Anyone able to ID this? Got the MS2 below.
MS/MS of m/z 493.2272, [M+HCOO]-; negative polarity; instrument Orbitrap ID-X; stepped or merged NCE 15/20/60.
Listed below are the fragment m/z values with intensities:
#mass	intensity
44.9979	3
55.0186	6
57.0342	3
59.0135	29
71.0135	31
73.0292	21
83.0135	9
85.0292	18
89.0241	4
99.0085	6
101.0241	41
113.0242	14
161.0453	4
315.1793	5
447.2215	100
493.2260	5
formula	C21H36O10
smiles	CC1(C)C2CCC(COC3OC(COC4OCC(O)(CO)C4O)C(O)C(O)C3O)C1C2
